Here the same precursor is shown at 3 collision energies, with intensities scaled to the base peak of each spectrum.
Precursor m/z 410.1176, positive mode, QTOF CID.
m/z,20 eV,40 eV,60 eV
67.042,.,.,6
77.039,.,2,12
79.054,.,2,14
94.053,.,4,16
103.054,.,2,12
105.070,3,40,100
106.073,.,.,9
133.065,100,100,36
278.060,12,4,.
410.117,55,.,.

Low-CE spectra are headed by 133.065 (C9H9O+); high-CE spectra are headed by 105.070 (C8H9+).
- State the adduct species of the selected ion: [M+H]+
- Write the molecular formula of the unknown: C21H19N3O4S
- Structure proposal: O=C(NC1CCOc2ccccc21)c1ccc(S(=O)(=O)Nc2ccncc2)cc1
